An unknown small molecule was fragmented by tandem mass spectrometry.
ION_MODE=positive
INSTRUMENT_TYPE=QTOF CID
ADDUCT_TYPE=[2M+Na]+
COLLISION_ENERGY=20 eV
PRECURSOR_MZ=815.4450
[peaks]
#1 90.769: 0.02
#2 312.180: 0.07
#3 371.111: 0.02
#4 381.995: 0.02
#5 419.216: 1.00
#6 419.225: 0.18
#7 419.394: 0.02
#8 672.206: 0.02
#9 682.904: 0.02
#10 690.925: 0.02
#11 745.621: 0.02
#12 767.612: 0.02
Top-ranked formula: C21H28N6O2. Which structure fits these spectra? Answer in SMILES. Cc1ncc(C(=O)N2CCCC(N(C)C(=O)c3cnc(C)nc3C)CC2)c(C)n1.
